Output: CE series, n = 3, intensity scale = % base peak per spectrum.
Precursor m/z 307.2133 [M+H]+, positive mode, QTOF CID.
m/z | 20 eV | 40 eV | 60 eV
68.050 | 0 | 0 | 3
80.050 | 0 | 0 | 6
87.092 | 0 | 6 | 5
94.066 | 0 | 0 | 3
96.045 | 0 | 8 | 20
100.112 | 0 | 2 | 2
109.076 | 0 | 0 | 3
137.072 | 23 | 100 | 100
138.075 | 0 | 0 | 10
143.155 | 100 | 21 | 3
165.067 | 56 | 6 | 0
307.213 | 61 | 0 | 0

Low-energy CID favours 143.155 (C8H19N2+), whereas high-energy CID favours 137.072 (C7H9N2O+).
1. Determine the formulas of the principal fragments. 165.067 C8H9N2O2+; 143.155 C8H19N2+; 137.072 C7H9N2O+; 96.045 C5H6NO+
2. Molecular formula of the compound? C16H26N4O2
3. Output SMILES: Cc1nc(C)c(CC(=O)N2CCN(CC(C)C)CC2)c(=O)[nH]1
